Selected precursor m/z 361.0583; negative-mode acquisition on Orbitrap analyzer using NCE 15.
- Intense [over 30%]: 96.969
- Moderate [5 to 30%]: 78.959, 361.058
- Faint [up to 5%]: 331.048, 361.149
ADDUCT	[M-H]-
NEUTRAL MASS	362.0668
CANDIDATE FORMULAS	C12H24Cl2N2O2S2 (-0.1 ppm), C11H24ClN2O3PS2 (+0.4 ppm), C11H16ClN6O4P (-0.9 ppm), C16H15N2O6P (-3.3 ppm); 72 CHNOPSFCl formulas within 5 ppm
FORMULA	C16H15N2O6P
FRAGMENTS	96.969 H2O4P-; 78.959 O3P-
GROUPS	imide; phosphate; urea; benzene ring
SMILES	O=C1NC(c2ccccc2)(c2ccccc2)C(=O)N1COP(=O)(O)O
NAME	Fosphenytoin
